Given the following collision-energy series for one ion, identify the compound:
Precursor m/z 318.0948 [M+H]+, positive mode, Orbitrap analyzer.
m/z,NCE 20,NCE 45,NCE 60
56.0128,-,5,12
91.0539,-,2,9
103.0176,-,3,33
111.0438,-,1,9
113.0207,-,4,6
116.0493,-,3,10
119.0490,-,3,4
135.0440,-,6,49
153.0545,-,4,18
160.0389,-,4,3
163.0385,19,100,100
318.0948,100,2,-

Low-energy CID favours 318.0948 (C14H15F3NO4+), whereas high-energy CID favours 163.0385 (C9H7O3+).
fragments: 163.0385 C9H7O3+; 135.0440 C8H7O2+; 116.0493 C8H6N+; 103.0176 C7H3O+; 56.0128 C2H2NO+
formula: C14H14F3NO4
smiles: COC(=O)c1ccc(C(=O)N2CC(OCC(F)(F)F)C2)cc1
